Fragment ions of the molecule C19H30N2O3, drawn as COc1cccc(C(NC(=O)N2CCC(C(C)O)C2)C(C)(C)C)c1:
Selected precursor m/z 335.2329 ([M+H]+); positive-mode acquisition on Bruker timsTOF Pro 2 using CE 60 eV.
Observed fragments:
           mz  Relative [%]           ion
-----------------------------------------
       69.057             4        C4H7N+
       69.070            12         C5H9+
       77.039            27         C6H5+
       79.054            19         C6H7+
       91.054            53         C7H7+
       98.097            27       C6H12N+
      103.055            19         C8H7+
      105.070            44         C8H9+
      106.041             6        C7H6O+
      120.057            10        C8H8O+
      121.065           100        C8H9O+
      135.081            36
CCS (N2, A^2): 185.2
